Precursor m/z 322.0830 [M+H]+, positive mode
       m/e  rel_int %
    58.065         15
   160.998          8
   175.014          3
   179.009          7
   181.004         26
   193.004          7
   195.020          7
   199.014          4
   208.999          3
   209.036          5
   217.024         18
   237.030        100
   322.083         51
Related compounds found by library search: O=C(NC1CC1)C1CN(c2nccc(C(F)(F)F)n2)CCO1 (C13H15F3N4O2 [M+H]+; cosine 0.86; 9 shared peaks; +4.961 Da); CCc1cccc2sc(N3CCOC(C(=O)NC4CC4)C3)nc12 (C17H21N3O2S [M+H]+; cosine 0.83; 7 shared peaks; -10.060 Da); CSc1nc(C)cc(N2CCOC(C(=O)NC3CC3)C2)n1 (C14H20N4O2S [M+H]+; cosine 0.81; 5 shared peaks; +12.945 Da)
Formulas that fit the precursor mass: C12H14F3N3O2S (-0.5 ppm), C10H8F5N7 (-1.3 ppm), C15H16NO5P (-2.8 ppm), C8H18Cl2FN5O3 (-4.2 ppm); 33 CHNOPSFCl formulas within 5 ppm
Empirical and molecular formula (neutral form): C12H14F3N3O2S
Peak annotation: 237.030 C8H8F3N2OS+, 217.024 C8H7F2N2OS+, 181.004 C5H4F3N2S+, 160.998 C5H3F2N2S+, 58.065 C3H8N+
Any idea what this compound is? N-cyclopropyl-4-[4-(trifluoromethyl)-1,3-thiazol-2-yl]morpholine-2-carboxamide
2D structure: O=C(NC1CC1)C1CN(c2nc(C(F)(F)F)cs2)CCO1
Instrument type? Orbitrap ID-X
Which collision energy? merged NCE 20/30/60
